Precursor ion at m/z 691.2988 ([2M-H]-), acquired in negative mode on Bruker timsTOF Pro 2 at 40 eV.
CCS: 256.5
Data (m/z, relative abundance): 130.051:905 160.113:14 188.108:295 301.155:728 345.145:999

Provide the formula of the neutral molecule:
C18H22N2O5
Which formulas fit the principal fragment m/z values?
345.145 C18H21N2O5-; 301.155 C17H21N2O3-; 188.108 C12H14NO-; 130.051 C5H8NO3-
Name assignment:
4-[1-(3,4-dimethylphenyl)-2-oxopyrrolidine-3-carbonyl]morpholine-3-carboxylic acid
Structure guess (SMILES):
Cc1ccc(N2CCC(C(=O)N3CCOCC3C(=O)O)C2=O)cc1C
